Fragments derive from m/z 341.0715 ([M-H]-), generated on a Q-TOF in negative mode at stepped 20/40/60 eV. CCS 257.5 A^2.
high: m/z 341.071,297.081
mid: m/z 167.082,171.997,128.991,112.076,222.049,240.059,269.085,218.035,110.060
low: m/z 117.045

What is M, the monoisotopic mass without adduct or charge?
342.0783
Assign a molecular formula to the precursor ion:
C15H15ClFN2O4-
Write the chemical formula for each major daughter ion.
297.081 C14H15ClFN2O2-, 269.085 C13H15ClFN2O-, 240.059 C12H12ClFNO-, 222.049 C12H10ClFN-, 171.997 C7H4ClFNO-, 167.082 C8H11N2O2-, 128.991 C6H3ClF-, 112.076 C6H10NO-
Calculated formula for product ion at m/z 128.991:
C6H3ClF-
What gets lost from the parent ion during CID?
CO2 (carbon dioxide) to 297.081
Which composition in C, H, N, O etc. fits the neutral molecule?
C15H16ClFN2O4
How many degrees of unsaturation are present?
8
Substructure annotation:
carboxylic acid; amide; benzene ring; piperidine; aryl fluoride; aryl chloride
In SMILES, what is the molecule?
C1CC(C(=O)NC)CN(C(=O)c2cc(F)cc(Cl)c2)C1C(=O)O
